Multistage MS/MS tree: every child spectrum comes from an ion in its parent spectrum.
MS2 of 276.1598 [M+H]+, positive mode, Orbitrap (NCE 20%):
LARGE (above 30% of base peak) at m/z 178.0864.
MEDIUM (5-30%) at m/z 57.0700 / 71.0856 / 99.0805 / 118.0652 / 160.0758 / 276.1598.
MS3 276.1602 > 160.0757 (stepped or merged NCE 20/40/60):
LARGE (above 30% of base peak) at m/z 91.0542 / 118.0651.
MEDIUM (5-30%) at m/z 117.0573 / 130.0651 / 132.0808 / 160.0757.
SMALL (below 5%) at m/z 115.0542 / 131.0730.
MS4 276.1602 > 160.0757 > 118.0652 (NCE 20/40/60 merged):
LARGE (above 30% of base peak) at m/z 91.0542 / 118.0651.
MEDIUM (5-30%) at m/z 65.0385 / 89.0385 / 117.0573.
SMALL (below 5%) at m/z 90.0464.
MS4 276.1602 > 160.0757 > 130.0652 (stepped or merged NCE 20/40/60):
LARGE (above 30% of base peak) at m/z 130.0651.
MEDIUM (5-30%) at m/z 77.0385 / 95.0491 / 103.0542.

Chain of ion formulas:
C16H22NO3+ -(C6H12O2)-> C10H10NO+ -(C2H2O)-> C8H8N+
C16H22NO3+ -(C6H12O2)-> C10H10NO+ -(CH2O)-> C9H8N+
formula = C16H21NO3
smiles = CC(C)(C)CC(=O)N1CC(CC(=O)O)c2ccccc21
